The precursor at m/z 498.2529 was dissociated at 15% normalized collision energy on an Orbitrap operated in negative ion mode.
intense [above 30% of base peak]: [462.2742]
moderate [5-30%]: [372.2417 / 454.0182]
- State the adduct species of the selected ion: [M+Cl]-
- Which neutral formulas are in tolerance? C28H37N3O3 (0.0 ppm), C22H38N7O2P (+2.2 ppm), C23H46ClN3S2 (+2.9 ppm), C21H42FN5OS2 (+4.4 ppm); 37 CHNOPSFCl formulas within 5 ppm
- From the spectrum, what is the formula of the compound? C28H37N3O3
- Major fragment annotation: 462.2742 C28H36N3O3-
- Which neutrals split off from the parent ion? ClH (hydrogen chloride) to 462.2742
- Structural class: Organoheterocyclic compounds > Benzimidazoles
- Identity: Bilastine
- Molecular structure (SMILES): CCOCCn1c(C2CCN(CCc3ccc(C(C)(C)C(=O)O)cc3)CC2)nc2ccccc21
